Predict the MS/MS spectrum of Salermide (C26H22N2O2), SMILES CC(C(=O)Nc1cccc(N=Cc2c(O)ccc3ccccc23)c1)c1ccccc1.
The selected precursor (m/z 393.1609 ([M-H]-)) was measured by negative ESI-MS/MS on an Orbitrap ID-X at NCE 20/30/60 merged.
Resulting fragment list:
[133.0397, 0.03; 168.0453, 0.03; 261.1019, 0.22; 287.0816, 0.04; 393.1591, 1.00]
